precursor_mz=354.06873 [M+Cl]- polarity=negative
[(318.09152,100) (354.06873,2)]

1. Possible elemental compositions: C15H17N3O3S (+0.8 ppm), C10H20F3N3OS2 (-2.1 ppm), C10H24Cl2N3O2P (+3.2 ppm), C10H17F4N3O2S (+4.9 ppm); 32 CHNOPSFCl formulas within 5 ppm
2. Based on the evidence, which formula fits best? C15H17N3O3S
3. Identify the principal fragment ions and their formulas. 318.09152 C15H16N3O3S-
4. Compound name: N-(2-Benzenesulfonylamino-ethyl)-6-methyl-nicotinamide
5. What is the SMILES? Cc1ccc(C(=O)NCCNS(=O)(=O)c2ccccc2)cn1
6. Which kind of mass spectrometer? Orbitrap ID-X
7. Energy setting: 15% (normalized)
